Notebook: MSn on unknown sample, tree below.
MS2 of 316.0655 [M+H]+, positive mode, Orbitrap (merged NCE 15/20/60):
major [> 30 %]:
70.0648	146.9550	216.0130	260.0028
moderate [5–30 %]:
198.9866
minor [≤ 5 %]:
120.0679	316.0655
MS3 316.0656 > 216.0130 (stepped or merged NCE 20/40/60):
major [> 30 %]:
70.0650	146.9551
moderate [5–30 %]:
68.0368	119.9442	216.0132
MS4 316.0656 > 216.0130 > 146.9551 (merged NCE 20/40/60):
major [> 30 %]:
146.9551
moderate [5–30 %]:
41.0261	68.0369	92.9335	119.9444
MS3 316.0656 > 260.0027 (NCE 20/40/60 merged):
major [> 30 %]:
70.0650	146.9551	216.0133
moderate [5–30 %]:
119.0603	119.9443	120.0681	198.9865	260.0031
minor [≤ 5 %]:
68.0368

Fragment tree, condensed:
C12H19BrN3O2+ -(C5H8O2)-> C7H11BrN3+ -(C4H7N)-> C3H4BrN2+
C12H19BrN3O2+ -(C4H8)-> C8H11BrN3O2+
What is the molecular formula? C12H18BrN3O2
Tentative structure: CC(C)(C)OC(=O)N1CCCC1c1ncc(Br)[nH]1
